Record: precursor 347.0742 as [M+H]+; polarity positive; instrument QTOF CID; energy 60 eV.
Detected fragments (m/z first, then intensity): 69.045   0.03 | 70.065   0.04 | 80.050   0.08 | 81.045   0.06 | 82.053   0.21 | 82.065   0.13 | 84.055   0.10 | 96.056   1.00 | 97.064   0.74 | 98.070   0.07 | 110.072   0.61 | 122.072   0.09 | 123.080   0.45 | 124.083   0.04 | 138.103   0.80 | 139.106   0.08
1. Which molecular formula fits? C13H16ClFN4O2S
2. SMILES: Cc1nnc(C(NS(=O)(=O)c2c(F)cccc2Cl)C(C)C)[nH]1
